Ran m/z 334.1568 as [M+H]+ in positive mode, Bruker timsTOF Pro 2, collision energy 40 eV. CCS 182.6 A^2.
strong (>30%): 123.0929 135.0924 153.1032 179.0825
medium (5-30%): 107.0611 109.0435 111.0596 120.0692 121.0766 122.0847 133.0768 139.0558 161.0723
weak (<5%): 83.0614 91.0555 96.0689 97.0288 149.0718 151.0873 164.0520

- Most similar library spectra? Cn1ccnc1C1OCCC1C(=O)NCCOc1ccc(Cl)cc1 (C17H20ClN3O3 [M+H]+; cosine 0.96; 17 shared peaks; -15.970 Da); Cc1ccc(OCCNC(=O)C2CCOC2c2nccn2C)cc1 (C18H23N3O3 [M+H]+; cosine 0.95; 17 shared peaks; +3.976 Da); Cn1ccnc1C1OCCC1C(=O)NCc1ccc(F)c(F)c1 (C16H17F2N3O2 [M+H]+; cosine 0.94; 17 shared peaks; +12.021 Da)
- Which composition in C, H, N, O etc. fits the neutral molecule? C17H20FN3O3
- Predicted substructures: amide, alcohol, benzene ring, imidazole, aryl fluoride
- Give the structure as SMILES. n1(C)ccnc1C1OCCC1C(=O)NCc1ccc(CO)c(F)c1
- Name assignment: (2R,3R)-N-{[3-fluoro-4-(hydroxymethyl)phenyl]methyl}-2-(1-methyl-1H-imidazol-2-yl)oxolane-3-carboxamide
